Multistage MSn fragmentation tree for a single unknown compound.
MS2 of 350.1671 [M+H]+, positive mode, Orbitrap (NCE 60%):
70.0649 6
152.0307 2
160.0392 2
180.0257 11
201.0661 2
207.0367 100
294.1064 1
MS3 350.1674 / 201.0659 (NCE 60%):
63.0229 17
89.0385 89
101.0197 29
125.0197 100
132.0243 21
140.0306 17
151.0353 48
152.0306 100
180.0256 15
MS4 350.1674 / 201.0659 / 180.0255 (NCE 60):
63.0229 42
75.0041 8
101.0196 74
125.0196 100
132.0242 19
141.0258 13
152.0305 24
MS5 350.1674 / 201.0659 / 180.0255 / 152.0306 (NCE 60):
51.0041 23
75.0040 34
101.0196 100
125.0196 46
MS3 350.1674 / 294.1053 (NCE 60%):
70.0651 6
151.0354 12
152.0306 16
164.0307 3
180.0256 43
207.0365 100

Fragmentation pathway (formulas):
C18H22F2N3O2+, minus C7H13F2N gives C11H9N2O2+
C18H22F2N3O2+, minus C4H8 gives C14H14F2N3O2+
1. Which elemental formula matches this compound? C18H21F2N3O2
2. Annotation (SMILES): CC1(O)CN(C(=O)c2cn(C(C)(C)C)nc2-c2ccc(F)cc2F)C1
